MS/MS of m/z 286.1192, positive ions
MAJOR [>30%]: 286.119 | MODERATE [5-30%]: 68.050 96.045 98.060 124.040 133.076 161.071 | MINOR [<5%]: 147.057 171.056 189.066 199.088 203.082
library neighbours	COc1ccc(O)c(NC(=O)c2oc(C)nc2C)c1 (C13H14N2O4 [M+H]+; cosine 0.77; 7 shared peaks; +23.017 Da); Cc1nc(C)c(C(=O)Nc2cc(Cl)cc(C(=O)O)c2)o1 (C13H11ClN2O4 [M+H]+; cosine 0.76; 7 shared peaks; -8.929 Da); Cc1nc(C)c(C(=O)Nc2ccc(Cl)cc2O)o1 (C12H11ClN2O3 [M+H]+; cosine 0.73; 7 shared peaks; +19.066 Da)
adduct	[M+H]+
formula	C15H15N3O3
rdbe	10
smiles	Cc1nc(C)c(C(=O)Nc2ccc3c(c2)CCC(=O)N3)o1
instrument	Bruker timsTOF Pro 2
collision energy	20/40/60 eV combined
ccs	178.2
